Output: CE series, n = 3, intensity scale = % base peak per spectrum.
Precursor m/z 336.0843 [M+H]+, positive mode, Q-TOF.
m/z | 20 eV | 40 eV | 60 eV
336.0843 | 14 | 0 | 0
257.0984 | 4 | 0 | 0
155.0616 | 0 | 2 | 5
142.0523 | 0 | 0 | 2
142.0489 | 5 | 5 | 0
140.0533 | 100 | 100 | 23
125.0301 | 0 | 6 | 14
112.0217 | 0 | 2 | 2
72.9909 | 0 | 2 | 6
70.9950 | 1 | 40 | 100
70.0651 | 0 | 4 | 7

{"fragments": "140.0533 C7H10NS+, 125.0301 C6H7NS+", "formula": "C15H17N3O2S2", "smiles": "c1(N(Cc2csc(CCC)n2)S(C)(=O)=O)cccc(C#N)c1"}
